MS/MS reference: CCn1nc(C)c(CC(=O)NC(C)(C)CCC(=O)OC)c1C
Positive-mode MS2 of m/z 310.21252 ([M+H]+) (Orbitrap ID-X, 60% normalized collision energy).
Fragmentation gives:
strong (>30%): 69.06954 109.07564 137.10698
medium (5-30%): 97.06445 123.05492
weak (<5%): 41.03846 54.03360 68.04918 82.06474 123.09119 139.08623 165.10207 171.09140 182.12856
